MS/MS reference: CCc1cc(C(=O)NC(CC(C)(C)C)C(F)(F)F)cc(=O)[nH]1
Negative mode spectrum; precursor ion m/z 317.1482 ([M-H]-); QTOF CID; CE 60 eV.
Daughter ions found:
(219.058; 39) C11H8FN2O2- | (205.041; 22) | (191.062; 24) | (177.009; 12) | (171.057; 14) C10H7N2O- | (163.031; 54) | (162.035; 13) | (161.035; 14) | (160.040; 14) C9H6NO2- | (147.056; 100) C8H7N2O- | (132.033; 19) C7H4N2O- | (122.060; 74) C7H8NO- | (121.052; 29) C7H7NO- | (120.045; 19) C7H6NO- | (119.025; 21) C6H3N2O- | (108.082; 12) C7H10N- | (107.037; 36) C6H5NO- | (94.066; 39) C6H8N- | (94.030; 24) C5H4NO- | (68.996; 48) CF3-
CCS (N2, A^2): 176.5
